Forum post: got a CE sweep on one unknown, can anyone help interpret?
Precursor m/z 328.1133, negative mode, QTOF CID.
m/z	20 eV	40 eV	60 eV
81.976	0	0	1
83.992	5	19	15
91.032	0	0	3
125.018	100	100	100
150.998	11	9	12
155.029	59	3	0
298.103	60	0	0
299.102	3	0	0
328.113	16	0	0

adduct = [M-H]-
fragments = 298.103 C16H16N3OS-, 155.029 C6H7N2OS-, 150.998 C6H3N2OS-, 125.018 C5H5N2S-, 83.992 C3H2NS-
formula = C17H19N3O2S
smiles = O=C(Nc1nc2c(s1)COCC2)NC(c1ccccc1)C1CC1
